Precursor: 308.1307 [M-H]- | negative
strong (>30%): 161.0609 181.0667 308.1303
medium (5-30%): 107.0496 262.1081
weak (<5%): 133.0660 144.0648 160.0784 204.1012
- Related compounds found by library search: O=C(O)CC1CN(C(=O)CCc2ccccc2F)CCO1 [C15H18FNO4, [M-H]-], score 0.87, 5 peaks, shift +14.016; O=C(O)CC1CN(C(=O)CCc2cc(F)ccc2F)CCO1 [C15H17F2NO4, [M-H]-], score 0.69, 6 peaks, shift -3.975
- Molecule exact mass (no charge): 309.1376
- Suggest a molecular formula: C16H20FNO4
- Precursor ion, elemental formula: C16H19FNO4-
- Which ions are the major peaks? 262.1081 C14H16NO4-; 144.0648 C6H10NO3-; 107.0496 C7H7O-
- Can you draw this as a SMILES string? CC(Cc1ccccc1F)C(=O)N1CCOC(CC(=O)O)C1
- MS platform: Bruker timsTOF Pro 2
- CE: 20 eV
- CCS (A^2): 181.3
